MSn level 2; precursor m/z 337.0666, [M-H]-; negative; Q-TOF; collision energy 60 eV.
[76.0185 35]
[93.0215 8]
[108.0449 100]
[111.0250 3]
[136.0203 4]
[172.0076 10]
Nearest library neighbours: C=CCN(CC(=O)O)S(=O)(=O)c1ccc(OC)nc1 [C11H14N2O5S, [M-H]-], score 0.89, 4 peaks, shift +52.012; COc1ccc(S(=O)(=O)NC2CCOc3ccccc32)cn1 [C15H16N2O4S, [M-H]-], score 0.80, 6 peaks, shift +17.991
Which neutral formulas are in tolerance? C15H15FN2O4S (+0.7 ppm), C16H19O4PS (-0.9 ppm), C17H19ClO3S (-1.4 ppm), C14H18Cl2F2N2O (-7.5 ppm); 104 CHNOPSFCl formulas within 10 ppm
Which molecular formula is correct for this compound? C15H15FN2O4S
Assign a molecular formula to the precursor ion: C15H14FN2O4S-
Contained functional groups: methoxy; sulfonamide; benzene ring; pyridine; aryl fluoride
Candidate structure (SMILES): COc1ccc(S(=O)(=O)NC2CCOc3ccc(F)cc32)cn1
